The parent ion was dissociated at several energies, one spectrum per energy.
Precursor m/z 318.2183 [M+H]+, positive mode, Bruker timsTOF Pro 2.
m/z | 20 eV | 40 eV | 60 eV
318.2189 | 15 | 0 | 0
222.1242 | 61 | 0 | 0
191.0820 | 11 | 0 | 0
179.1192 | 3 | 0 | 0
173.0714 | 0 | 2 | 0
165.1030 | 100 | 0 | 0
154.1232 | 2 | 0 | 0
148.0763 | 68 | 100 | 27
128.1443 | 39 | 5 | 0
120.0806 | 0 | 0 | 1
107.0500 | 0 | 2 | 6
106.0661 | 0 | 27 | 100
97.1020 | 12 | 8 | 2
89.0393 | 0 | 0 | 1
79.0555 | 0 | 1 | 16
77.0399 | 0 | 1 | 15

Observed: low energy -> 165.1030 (C9H13N2O+) base peak; high energy -> 106.0661 (C7H8N+) base peak.
FRAGMENTS: 222.1242 C11H16N3O2+; 191.0820 C10H11N2O2+; 165.1030 C9H13N2O+; 148.0763 C9H10NO+; 128.1443 C8H18N+; 106.0661 C7H8N+; 97.1020 C7H13+; 79.0555 C6H7+
FORMULA: C18H27N3O2
SMILES: CC(=O)Nc1cccc(CNC(=O)N(C)C2CCCCCC2)c1
NAME: N-[3-({[cycloheptyl(methyl)carbamoyl]amino}methyl)phenyl]acetamide
